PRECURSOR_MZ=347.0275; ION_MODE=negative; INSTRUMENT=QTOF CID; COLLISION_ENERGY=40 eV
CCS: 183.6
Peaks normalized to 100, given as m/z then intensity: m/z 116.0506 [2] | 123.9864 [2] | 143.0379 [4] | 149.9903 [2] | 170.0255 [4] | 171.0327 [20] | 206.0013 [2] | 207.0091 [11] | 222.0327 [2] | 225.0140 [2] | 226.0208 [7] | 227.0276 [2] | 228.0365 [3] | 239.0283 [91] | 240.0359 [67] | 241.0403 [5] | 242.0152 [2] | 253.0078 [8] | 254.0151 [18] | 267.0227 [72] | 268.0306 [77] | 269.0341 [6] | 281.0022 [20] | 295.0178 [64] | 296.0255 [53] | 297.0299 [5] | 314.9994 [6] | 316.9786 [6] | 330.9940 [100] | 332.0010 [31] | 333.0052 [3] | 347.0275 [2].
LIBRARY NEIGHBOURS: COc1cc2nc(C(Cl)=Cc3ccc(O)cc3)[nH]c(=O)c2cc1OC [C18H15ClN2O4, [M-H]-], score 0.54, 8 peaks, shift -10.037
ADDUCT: [M-H]-
FORMULA: C16H13ClN2O3S
FRAGMENTS: 330.9940 C15H8ClN2O3S-, 316.9786 C14H6ClN2O3S-, 314.9994 C15H8ClN2O2S-, 296.0255 C15H8N2O3S-, 295.0178 C15H7N2O3S-, 281.0022 C14H5N2O3S-, 268.0306 C14H8N2O2S-, 267.0227 C14H7N2O2S-
RDBE: 11
SMILES: COc1cc(C=C(C)c2nc3sccc3c(=O)[nH]2)cc(Cl)c1O
